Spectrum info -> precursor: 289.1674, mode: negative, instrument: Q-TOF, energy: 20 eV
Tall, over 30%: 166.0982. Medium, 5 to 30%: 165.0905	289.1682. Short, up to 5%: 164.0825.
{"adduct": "[M-H]-", "neutral_mass": "290.1743", "candidate_formulas": "C8H22N10S (-1.0 ppm), C15H22N4O2 (+1.4 ppm), C13H27N2O3P (-4.3 ppm), C10H23ClN8 (+4.3 ppm), C10H22F4N4O (+5.9 ppm); 11 CHNOPSFCl formulas within 10 ppm", "formula": "C15H22N4O2", "fragments": "166.0982 C8H12N3O-", "smiles": "CCc1onc(C)c1CNc1nnc(CC2CCCC2)o1"}
